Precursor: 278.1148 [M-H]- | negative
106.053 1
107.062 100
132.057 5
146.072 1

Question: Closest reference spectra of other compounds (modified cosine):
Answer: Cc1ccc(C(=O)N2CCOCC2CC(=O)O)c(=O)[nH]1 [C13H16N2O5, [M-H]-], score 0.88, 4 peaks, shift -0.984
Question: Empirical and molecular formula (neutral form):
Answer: C13H17N3O4
Question: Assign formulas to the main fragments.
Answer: 132.057 C7H6N3-; 107.062 C6H7N2-
Question: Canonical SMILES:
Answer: Cc1ncc(C(=O)N2CCOCC2CC(=O)O)c(C)n1
Question: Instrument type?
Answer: Bruker timsTOF Pro 2
Question: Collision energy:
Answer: 60 eV
Question: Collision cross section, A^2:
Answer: 166.0
